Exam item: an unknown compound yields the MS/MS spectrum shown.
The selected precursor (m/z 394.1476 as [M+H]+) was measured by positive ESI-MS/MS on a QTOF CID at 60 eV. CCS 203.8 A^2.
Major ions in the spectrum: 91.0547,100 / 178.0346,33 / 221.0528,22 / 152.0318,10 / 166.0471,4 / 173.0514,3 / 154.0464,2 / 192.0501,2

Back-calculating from [M+H]+, 394.1476 - 1.0073 yields a neutral mass of 393.1403 Da.
Note: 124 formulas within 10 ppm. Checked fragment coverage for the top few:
C13H19ClF3N9 -0.2 ppm, 100%
C21H17F2N5O +0.5 ppm, 100%
C13H21F2N7O3S +2.2 ppm, 100%
C18H18F3N5O2 -2.4 ppm, 100%
C21H17F2N5O or C13H19ClF3N9? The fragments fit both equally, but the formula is C21H17F2N5O (+0.5 ppm, RDBE 15).
The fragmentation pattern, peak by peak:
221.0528 C11H7F2N2O+, loss of C10H11N3
178.0346 C9H4F2N2+, loss of C12H14N3O
91.0547 C7H7+, loss of C14H11F2N5O; benzyl/tropylium
It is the C21H17F2N5O compound drawn as Cc1cc(C(=O)Nc2cnn(Cc3ccccc3)c2)nn1-c1ccc(F)cc1F.
